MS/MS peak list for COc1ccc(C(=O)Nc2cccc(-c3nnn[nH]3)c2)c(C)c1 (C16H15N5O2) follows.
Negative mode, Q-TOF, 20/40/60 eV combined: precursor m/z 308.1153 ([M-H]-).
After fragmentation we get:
strong (>30%): 280.1092 237.0799 308.1154 [C16H14N5O2-]
medium (5-30%): 132.0461 [C8H6NO-] 236.0721 252.1035 103.0429 [C7H5N-] 208.0773 [C14H10NO-]
